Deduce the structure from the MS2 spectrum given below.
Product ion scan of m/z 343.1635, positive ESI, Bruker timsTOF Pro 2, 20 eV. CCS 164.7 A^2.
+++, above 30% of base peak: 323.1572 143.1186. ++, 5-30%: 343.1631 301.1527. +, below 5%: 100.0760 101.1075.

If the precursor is [M+H]+, then M = 343.1635 - 1.0073 = 342.1562 Da.
Taking C17H21F3N2O2 from the 57 candidates at 10 ppm (+2.1 ppm error, RDBE 7).
Sub-formulas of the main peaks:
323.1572 C17H21F2N2O2+, loss of hydrogen fluoride (FH)
301.1527 C15H20F3N2O+, loss of ketene (C2H2O)
143.1186 C7H15N2O+, loss of C10H7F3O
In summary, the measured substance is c1cc(C(F)(F)F)ccc1CCC(=O)N1CCCN(C(C)=O)CC1, of composition C17H21F3N2O2.
